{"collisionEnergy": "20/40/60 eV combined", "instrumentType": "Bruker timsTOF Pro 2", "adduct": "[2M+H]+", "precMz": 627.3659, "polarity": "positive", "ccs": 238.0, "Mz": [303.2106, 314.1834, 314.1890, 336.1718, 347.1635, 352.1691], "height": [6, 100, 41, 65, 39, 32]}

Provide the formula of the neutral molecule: C18H23N3O2.
